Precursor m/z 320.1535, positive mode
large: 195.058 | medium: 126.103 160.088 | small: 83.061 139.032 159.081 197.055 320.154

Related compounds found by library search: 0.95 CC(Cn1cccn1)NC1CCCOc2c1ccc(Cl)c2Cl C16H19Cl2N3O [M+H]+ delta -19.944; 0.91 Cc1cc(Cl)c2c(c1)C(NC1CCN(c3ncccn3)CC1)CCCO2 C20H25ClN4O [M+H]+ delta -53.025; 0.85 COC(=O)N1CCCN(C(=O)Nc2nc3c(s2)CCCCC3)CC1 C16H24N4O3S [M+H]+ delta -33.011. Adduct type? [M+H]+. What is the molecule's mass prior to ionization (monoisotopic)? 319.1451. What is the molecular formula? C17H22ClN3O. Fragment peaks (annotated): 195.058 C11H12ClO+, 159.081 C11H11O+, 126.103 C6H12N3+. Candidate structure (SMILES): c1(C)cc(Cl)c2c(c1)C(NCCn1cc(C)cn1)CCCO2. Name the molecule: 9-chloro-7-methyl-N-[2-(4-methyl-1H-pyrazol-1-yl)ethyl]-2,3,4,5-tetrahydro-1-benzoxepin-5-amine. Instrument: Bruker timsTOF Pro 2. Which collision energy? 20 eV.
